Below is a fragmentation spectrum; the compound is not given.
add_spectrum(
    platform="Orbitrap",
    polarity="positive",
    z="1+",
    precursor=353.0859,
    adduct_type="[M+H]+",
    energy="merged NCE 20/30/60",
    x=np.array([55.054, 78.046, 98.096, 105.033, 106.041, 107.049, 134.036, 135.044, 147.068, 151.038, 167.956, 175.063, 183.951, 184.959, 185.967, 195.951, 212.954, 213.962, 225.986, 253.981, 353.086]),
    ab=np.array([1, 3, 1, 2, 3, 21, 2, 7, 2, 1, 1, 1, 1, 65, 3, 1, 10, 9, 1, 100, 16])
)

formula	C16H21BrN2O2
groups	methoxy, secondary amine, nitrile, benzene ring, aryl bromide
smiles	COc1cc(CNC2CCCCC2)cc(Br)c1OCC#N
